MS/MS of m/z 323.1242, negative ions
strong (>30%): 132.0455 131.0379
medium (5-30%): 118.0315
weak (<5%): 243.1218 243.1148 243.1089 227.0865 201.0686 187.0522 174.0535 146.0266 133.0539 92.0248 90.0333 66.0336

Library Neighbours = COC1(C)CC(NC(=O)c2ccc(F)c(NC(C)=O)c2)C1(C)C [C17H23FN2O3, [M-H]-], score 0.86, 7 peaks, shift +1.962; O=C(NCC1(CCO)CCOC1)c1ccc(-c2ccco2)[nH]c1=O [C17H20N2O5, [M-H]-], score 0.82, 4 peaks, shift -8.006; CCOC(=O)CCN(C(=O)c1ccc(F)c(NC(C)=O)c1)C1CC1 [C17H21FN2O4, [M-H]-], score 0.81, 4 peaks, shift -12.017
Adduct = [M-H]-
Candidate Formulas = C18H25ClOS (0.0 ppm), C15H20N2O6 (-2.0 ppm), C16H21FN2O2S (+2.2 ppm), C21H18F2O (-3.4 ppm), C9H21F4N4O2P (-7.2 ppm); 50 CHNOPSFCl formulas within 10 ppm
Formula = C16H21FN2O2S
Smiles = CC(=O)Nc1cc(C(=O)N2CCSC(C(C)C)C2)ccc1F
Name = N-{2-fluoro-5-[2-(propan-2-yl)thiomorpholine-4-carbonyl]phenyl}acetamide
Instrument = Bruker timsTOF Pro 2
Collision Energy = 60 eV
Ccs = 174.7
